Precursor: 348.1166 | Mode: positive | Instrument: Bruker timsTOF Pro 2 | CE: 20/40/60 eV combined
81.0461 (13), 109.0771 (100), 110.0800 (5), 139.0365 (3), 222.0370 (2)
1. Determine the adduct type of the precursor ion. [M+H]+
2. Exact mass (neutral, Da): 347.1081
3. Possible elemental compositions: C20H17N3OS (+0.3 ppm), C9H17ClF3N7O2 (+2.6 ppm), C17H15F2N3O3 (+3.4 ppm); 81 CHNOPSFCl formulas within 10 ppm
4. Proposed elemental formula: C17H15F2N3O3
5. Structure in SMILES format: O=C(Cc1coc(-c2ccc(F)c(F)c2)n1)OCCCn1cccn1
6. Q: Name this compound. 3-(1H-pyrazol-1-yl)propyl 2-[2-(3,4-difluorophenyl)-1,3-oxazol-4-yl]acetate
